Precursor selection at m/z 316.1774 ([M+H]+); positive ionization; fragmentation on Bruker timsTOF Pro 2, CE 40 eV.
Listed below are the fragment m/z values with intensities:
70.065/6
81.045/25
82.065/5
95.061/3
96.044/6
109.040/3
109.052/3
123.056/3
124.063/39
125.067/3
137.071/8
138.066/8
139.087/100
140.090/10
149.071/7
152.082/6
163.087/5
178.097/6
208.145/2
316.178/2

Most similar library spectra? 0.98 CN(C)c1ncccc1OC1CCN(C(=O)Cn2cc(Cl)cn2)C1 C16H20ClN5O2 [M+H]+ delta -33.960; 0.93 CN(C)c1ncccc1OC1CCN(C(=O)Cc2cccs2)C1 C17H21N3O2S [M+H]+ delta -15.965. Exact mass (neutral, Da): 315.1695. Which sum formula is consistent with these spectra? C16H21N5O2. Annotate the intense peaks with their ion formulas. 178.097 C9H12N3O+; 152.082 C7H10N3O+; 149.071 C8H9N2O+; 139.087 C7H11N2O+; 138.066 C6H8N3O+; 137.071 C7H9N2O+; 81.045 C4H5N2+; 70.065 C4H8N+. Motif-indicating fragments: 70.065 = pyrrolinium (proline/pyrrolidine immonium). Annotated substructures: amide, pyridine, pyrrolidine, pyrazole. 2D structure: CN(C)c1ncccc1OC1CCN(C(=O)Cn2cccn2)C1.
